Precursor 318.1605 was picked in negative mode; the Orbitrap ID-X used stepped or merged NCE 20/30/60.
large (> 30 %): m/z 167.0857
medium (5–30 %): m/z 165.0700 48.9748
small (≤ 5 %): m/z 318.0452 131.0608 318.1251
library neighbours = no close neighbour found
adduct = [M-H]-
neutral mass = 319.1685
formula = C20H21N3O
fragments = 167.0857 C13H11-; 165.0700 C13H9-
rdbe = 12
smiles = c1cccc(C(C(=O)NCCCn2ccnc2)c2ccccc2)c1
